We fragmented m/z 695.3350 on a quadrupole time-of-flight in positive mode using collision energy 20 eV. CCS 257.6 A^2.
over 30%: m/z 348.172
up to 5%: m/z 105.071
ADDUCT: [2M+H]+
FORMULA: C21H21N3O2
FRAGMENTS: 348.172 C21H22N3O2+, 105.071 C8H9+
RDBE: 13
GROUPS: lactam; benzene ring
SMILES: Cc1ccc(CN2CC(c3nc(-c4ccc(C)cc4)no3)CC2=O)cc1
